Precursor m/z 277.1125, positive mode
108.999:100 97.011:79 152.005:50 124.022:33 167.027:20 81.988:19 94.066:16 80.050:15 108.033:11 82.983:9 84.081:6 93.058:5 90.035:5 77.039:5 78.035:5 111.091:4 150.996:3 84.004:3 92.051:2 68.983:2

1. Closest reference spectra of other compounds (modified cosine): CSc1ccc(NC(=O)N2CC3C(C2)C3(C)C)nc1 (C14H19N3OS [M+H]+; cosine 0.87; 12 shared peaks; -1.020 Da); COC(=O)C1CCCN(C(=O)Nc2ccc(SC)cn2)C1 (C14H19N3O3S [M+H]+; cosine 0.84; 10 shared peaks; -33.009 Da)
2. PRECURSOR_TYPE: [M+H]+
3. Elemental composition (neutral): C13H16N4OS
4. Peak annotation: 152.005 C6H4N2OS+; 124.022 C6H6NS+; 108.999 C5H3NS+
5. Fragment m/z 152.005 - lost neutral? C7H13N2
6. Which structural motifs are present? nitrile; urea; thioether; pyridine; piperidine
7. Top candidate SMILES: CSc1ccc(NC(=O)N2CCC(C#N)CC2)nc1
8. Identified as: 4-cyano-N-[5-(methylsulfanyl)pyridin-2-yl]piperidine-1-carboxamide
9. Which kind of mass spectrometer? Bruker timsTOF Pro 2
10. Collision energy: 60 eV
